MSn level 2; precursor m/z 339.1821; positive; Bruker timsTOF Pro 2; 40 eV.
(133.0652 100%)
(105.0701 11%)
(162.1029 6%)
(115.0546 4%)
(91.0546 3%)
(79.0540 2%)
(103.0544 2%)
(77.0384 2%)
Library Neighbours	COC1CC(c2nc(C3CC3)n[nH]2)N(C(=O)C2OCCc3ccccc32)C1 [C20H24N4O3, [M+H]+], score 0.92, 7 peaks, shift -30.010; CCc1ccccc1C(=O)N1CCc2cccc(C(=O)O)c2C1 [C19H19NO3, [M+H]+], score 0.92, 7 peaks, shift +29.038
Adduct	[M+H]+
Candidate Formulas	C19H22N4O2 (+1.6 ppm), C19H30OS2 (+3.0 ppm), C18H27ClN2O2 (-3.8 ppm); 38 CHNOPSFCl formulas within 10 ppm
Formula	C19H22N4O2
Fragments	162.1029 C9H12N3+; 133.0652 C9H9O+; 115.0546 C9H7+; 105.0701 C8H9+; 91.0546 C7H7+
Smiles	O=C(NCc1nnc(C2CC2)n1C1CC1)C1OCCc2ccccc21
